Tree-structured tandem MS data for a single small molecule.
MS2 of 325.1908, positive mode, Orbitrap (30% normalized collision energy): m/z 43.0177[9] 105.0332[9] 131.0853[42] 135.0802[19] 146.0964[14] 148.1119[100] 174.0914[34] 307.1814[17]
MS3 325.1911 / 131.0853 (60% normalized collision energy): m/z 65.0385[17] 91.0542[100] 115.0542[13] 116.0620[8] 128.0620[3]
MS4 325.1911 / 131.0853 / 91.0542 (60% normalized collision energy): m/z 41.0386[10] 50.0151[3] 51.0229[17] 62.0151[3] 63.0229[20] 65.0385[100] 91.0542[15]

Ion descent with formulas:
C20H25N2O2+, minus C10H14N2O2 gives C10H11+, minus C3H4 gives C7H7+
- Precursor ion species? [M+H]+
- Give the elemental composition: C20H24N2O2
- SMILES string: CC(O)c1ccc(CNC(=O)N2CCC(c3ccccc3)C2)cc1
